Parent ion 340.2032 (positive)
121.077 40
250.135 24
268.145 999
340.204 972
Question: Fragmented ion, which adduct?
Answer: [M+H]+
Question: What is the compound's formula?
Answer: C20H25N3O2
Question: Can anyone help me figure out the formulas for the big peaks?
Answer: 268.145 C16H18N3O+; 121.077 C7H9N2+
Question: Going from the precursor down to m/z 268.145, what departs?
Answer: C4H8O
Question: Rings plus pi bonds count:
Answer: 10
Question: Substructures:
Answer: amide, benzene ring, pyridine, morpholine
Question: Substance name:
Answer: 2-(5,5-dimethyl-2-phenylmorpholine-4-carbonyl)-N,N-dimethylpyridin-4-amine
Question: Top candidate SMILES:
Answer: CC1(C)COC(c2ccccc2)CN1C(=O)c1cc(N(C)C)ccn1
Question: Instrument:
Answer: Bruker timsTOF Pro 2
Question: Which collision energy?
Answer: 20 eV
Question: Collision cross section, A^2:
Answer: 181.1
